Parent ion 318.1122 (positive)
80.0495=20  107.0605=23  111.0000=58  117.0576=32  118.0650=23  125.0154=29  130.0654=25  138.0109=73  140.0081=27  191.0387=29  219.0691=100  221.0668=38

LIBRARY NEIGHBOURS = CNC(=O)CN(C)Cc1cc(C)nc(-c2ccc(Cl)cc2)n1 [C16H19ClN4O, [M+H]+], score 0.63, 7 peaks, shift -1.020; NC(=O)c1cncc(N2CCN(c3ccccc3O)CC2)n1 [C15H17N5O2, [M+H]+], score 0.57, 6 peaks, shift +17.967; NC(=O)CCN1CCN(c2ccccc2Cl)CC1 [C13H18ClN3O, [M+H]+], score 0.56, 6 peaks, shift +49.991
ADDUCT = [M+H]+
NEUTRAL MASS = 317.1043
FORMULA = C15H16ClN5O
DIAGNOSTIC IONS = 125.0154 = chlorobenzyl
RDBE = 10
SMILES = NC(=O)c1cncc(N2CCN(c3ccc(Cl)cc3)CC2)n1
INSTRUMENT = Bruker timsTOF Pro 2
COLLISION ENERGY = 60 eV
CCS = 176.4
